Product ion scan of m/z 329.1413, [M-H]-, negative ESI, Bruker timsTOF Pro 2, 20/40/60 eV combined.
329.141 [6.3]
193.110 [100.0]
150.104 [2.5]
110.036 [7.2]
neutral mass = 330.1492
formula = C17H19FN4O2
name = 5-{1-[2-(2-fluorophenyl)acetyl]piperidin-2-yl}-1H-pyrazole-4-carboxamide
smiles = NC(=O)c1cn[nH]c1C1CCCCN1C(=O)Cc1ccccc1F
